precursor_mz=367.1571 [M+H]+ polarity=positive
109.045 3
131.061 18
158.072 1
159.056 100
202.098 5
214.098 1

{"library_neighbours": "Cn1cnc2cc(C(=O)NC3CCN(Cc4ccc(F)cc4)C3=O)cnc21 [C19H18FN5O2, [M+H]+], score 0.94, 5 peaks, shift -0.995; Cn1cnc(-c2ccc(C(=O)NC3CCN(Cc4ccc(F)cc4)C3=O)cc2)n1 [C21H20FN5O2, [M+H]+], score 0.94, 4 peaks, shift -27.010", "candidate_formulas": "C11H21F2N8O2P (+1.4 ppm), C20H19FN4O2 (+1.7 ppm), C15H28ClN2O4P (+6.3 ppm), C25H19FN2 (-9.3 ppm); 88 CHNOPSFCl formulas within 10 ppm", "formula": "C20H19FN4O2", "smiles": "Cn1cnc2cc(C(=O)NC3CCN(Cc4ccc(F)cc4)C3=O)ccc21", "instrument": "Bruker timsTOF Pro 2", "collision_energy": "40 eV", "ccs": "192.6"}
